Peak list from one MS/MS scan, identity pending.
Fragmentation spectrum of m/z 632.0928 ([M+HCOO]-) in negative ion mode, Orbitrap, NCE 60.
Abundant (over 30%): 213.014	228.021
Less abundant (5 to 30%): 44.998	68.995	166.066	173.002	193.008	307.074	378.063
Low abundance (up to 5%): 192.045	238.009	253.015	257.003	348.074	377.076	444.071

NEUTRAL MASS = 587.0948
PRECURSOR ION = C29H17ClF6N5O3-
FRAGMENTS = 166.066 C12H8N-, 68.995 CF3-
FORMULA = C28H16ClF6N5O
RDBE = 20
CLASS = Organooxygen compounds / Carbonyl compounds
GROUPS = ketone, benzene ring, pyridine, trifluoromethyl, aryl chloride
SMILES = O=C(c1ccccc1Cl)c1cccnc1-c1nnn(Cc2cc(C(F)(F)F)cc(C(F)(F)F)c2)c1-c1ccncc1
NAME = Tradipitant
